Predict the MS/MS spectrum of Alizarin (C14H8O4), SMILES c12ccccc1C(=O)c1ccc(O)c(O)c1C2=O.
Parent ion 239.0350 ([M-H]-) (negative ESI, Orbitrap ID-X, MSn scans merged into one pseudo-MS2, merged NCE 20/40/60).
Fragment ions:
101.0395|2
127.0552|2
155.0501|7
167.0502|24
183.0449|6
210.0319|85
211.0398|33
239.0345|100
